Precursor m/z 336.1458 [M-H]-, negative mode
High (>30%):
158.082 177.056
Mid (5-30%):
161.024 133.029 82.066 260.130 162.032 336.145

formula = C17H23NO6
fragments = 177.056 C10H9O3-, 161.024 C9H5O3-, 158.082 C7H12NO3-, 133.029 C8H5O2-, 82.066 C5H8N-
groups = carboxylic acid, amide, methoxy, benzene ring, pyrrolidine
smiles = COCC1(C(=O)O)CCCN1C(=O)Cc1c(OC)cccc1OC
instrument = Bruker timsTOF Pro 2
collision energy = 20/40/60 eV combined
ccs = 178.1
